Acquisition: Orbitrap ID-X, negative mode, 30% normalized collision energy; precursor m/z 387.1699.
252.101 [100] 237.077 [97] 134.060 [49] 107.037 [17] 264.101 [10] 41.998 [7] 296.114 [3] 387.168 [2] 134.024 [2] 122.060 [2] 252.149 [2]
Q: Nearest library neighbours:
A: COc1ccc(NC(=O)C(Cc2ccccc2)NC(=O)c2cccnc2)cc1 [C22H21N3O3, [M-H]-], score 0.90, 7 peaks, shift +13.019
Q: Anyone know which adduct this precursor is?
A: [M-H]-
Q: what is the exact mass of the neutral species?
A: 388.1787
Q: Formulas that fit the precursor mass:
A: C24H27ClF2 (+0.6 ppm), C16H31ClF2N2O2S (+2.3 ppm), C24H24N2O3 (-3.9 ppm); 49 CHNOPSFCl formulas within 5 ppm
Q: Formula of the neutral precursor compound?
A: C24H24N2O3
Q: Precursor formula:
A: C24H23N2O3-
Q: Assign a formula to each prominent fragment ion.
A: 252.101 C16H14NO2-; 237.077 C15H11NO2-; 134.060 C8H8NO-
Q: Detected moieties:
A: amide; methoxy; benzene ring
Q: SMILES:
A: N(C(=O)C(Cc1ccccc1)NC(=O)c1ccc(C)cc1)c1ccc(OC)cc1
